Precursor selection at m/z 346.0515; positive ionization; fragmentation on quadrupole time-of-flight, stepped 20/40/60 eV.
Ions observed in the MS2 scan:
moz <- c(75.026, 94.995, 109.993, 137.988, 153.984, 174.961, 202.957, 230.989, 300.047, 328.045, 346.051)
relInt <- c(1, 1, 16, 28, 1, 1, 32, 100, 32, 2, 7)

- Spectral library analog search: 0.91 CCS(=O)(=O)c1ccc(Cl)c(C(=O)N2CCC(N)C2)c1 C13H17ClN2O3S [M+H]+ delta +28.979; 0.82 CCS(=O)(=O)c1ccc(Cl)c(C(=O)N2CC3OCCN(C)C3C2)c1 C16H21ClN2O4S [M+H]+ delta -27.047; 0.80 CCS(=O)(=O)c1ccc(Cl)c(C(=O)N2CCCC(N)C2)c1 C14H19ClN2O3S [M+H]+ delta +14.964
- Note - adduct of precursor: [M+H]+
- Candidate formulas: C14H16ClNO5S (+1.3 ppm), C13H16NO6PS (+1.8 ppm), C9H16FN3O6S2 (-6.5 ppm); 111 CHNOPSFCl formulas within 10 ppm
- Formula: C14H16ClNO5S
- SMILES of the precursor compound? CCS(=O)(=O)c1ccc(Cl)c(C(=O)N2CCCC2C(=O)O)c1
